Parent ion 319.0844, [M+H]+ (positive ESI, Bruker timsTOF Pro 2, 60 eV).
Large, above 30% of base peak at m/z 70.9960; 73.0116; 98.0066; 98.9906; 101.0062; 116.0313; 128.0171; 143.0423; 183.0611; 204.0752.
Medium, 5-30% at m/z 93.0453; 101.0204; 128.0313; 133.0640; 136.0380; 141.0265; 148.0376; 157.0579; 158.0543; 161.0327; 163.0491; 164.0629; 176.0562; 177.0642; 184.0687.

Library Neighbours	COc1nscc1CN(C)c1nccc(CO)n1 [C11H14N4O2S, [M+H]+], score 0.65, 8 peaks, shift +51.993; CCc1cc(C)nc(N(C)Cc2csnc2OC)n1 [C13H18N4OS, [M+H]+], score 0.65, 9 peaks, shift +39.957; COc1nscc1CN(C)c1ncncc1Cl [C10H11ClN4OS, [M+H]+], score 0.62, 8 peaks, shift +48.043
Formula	C12H13F3N4OS
Precursor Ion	C12H14F3N4OS+
Fragments	204.0752 C8H9F3N3+; 128.0171 C5H6NOS+; 98.9906 C4H3OS+
Rdbe	7
Smiles	Cc1cc(C(F)(F)F)nc(N(C)Cc2csnc2OC)n1
Name	N-[(3-methoxy-1,2-thiazol-4-yl)methyl]-N,4-dimethyl-6-(trifluoromethyl)pyrimidin-2-amine
